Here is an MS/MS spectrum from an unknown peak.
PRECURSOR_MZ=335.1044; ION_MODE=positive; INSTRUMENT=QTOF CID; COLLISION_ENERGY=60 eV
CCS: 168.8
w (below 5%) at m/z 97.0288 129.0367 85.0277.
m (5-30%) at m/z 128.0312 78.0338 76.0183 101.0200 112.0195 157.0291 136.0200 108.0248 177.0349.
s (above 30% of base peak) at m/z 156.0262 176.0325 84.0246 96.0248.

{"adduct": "[M+H]+", "precursor_ion": "C14H18F3N2O2S+", "formula": "C14H17F3N2O2S", "smiles": "FC(F)(F)COc1cccnc1C(=O)N1CCC(CSC)C1"}
